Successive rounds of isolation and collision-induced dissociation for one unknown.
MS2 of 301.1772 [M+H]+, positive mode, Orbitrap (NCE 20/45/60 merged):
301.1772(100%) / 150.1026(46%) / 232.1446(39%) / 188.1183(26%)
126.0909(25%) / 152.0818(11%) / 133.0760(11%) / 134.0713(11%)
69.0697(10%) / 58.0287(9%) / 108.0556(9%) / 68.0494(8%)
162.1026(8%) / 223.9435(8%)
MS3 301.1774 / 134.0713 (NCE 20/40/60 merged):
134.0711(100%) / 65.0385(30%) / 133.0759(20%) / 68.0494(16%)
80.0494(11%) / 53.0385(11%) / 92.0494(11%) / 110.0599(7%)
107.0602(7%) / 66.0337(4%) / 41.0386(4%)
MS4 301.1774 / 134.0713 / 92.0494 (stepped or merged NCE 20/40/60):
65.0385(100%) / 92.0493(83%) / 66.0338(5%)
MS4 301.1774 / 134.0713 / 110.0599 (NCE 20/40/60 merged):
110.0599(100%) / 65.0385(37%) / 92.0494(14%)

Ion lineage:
C15H21N6O+, minus C8H13N3O gives C7H8N3+, minus CH2N2 gives C6H6N+
Which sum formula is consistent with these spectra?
C15H20N6O
SMILES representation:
Cc1cc(NCC2CCC(c3ncn[nH]3)O2)nc(C2CC2)n1
